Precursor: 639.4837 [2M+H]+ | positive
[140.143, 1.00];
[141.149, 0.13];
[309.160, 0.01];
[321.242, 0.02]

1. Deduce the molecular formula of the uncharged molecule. C17H29N5O
2. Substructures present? amide, tertiary amine, piperidine
3. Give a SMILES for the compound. CC(C)C(C(=O)NCCn1cnnc1C1CC1)N1CCCCC1
4. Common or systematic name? N-[2-(3-cyclopropyl-4H-1,2,4-triazol-4-yl)ethyl]-3-methyl-2-(piperidin-1-yl)butanamide
5. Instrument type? Bruker timsTOF Pro 2
6. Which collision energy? 60 eV
